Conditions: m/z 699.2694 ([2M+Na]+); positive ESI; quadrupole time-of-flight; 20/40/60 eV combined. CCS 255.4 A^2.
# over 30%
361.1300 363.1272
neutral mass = 338.1397
formula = C17H23ClN2O3
